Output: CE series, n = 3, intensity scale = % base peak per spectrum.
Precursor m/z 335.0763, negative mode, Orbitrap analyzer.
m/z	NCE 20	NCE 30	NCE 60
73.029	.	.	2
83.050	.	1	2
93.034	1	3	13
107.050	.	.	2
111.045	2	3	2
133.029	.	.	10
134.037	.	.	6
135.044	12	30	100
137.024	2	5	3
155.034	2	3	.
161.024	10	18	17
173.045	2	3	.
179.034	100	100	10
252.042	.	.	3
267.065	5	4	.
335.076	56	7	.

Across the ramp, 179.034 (C9H7O4-) is the base peak at the low end and 135.044 (C8H7O2-) at the high end.
{"adduct": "[M-H]-", "fragments": "179.034 C9H7O4-, 161.024 C9H5O3-, 135.044 C8H7O2-, 133.029 C8H5O2-, 93.034 C6H5O-", "formula": "C16H16O8", "smiles": "O=C(C=Cc1ccc(O)c(O)c1)OC1CC(C(=O)O)=CC(O)C1O", "name": "5-O-Caffeoylshikimic acid"}
